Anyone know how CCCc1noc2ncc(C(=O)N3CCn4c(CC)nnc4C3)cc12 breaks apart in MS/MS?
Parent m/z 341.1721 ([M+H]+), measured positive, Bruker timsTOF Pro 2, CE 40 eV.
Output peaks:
m/z | Relative intensity | Ion
:--- | :--- | :---
91.0300 | 2 | C5H3N2+
110.0718 | 14 | C5H8N3+
119.0247 | 12 | C6H3N2O+
120.0086 | 5 | 
133.0403 | 18 | C7H5N2O+
146.0494 | 12 | C8H6N2O+
147.0198 | 100 | C7H3N2O2+
151.0987 | 3 | C7H11N4+
153.1142 | 22 | C7H13N4+
161.0717 | 21 | C9H9N2O+
189.0663 | 85 | C10H9N2O2+
254.1043 | 4 | 
282.1001 | 3 | C14H12N5O2+
299.1263 | 17 | C14H15N6O2+
341.1725 | 6 | C17H21N6O2+
